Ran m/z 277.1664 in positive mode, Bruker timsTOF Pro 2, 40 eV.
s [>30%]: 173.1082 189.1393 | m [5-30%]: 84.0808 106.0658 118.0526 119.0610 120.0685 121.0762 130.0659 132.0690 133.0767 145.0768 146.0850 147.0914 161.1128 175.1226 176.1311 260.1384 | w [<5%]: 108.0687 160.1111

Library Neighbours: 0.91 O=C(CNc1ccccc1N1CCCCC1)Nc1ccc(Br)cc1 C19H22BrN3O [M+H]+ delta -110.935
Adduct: [M+H]+
Candidate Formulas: C14H20N4O2 (+1.8 ppm), C14H28OS2 (+3.5 ppm), C12H25N2O3P (-4.2 ppm), C13H25ClN2O2 (-4.8 ppm); 8 CHNOPSFCl formulas within 10 ppm
Formula: C14H20N4O2
Fragments: 189.1393 C12H17N2+; 173.1082 C11H13N2+; 119.0610 C7H7N2+
Groups: amide; imide; aniline nitrogen; urea; benzene ring; piperidine
Smiles: NC(=O)NC(=O)CNc1ccccc1N1CCCCC1
